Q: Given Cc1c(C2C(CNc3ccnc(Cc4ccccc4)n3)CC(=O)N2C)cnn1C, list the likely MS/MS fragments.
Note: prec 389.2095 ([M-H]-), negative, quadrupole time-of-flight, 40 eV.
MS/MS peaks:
tall (>30%): 184.0887 [C11H10N3-]
medium (5-30%): 116.0497 [C8H6N-] / 135.0928 [C8H11N2-] / 332.1885 [C20H22N5-] / 389.2100 [C22H25N6O-]
short (<5%): 192.1131 [C10H14N3O-] / 224.1181 [C14H14N3-]
CCS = 202.2
